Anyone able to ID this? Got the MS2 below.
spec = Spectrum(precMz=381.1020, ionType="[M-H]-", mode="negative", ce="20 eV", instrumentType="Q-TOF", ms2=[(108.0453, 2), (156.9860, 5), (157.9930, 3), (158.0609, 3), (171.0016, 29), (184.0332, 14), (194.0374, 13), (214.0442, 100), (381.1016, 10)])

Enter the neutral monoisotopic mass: 382.1096
Fragment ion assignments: 214.0442 C10H10ClFNO-; 194.0374 C10H9ClNO-; 184.0332 C9H8ClFN-; 171.0016 C8H5ClFO-; 156.9860 C7H3ClFO-
Precursor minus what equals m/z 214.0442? C8H9NO3
Elemental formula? C18H20ClFN2O4
Ring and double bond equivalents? 9
What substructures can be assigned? methoxy, urea, benzene ring, morpholine, furan, aryl fluoride, aryl chloride
Suggested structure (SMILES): COCC(NC(=O)N1CCOC(c2ccc(F)c(Cl)c2)C1)c1ccco1
